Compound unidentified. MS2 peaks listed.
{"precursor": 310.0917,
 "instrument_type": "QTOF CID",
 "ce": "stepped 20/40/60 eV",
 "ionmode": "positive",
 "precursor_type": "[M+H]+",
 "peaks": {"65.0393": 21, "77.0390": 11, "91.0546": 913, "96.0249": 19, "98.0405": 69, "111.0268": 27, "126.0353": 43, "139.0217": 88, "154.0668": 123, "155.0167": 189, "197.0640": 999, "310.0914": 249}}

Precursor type [M+H]+; M(neutral) = 310.0917 - 1.0073 = 309.0844 Da.
Accurate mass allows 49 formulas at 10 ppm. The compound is C15H16FNO3S (+3.0 ppm, 8 rings plus double bonds).
Sub-formulas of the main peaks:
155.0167 C7H7O2S+, loss of C8H10FNO
154.0668 C8H9FNO+, loss of C7H8O2S
139.0217 C7H7OS+, loss of C8H10FNO2
126.0353 C6H5FNO+, loss of C9H12O2S
98.0405 C5H5FN+, loss of C10H12O3S
91.0546 C7H7+, loss of C8H10FNO3S
Fragment-to-structure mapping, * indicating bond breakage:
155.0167 *S(=O)(=O)c1cccc(C)c1
154.0668 *CCCn1cc(F)ccc1=O
126.0353 *Cn1cc(F)ccc1=O
91.0546 *c1cccc(C)c1
The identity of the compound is Cc1cccc(S(=O)(=O)CCCn2cc(F)ccc2=O)c1, formula C15H16FNO3S.
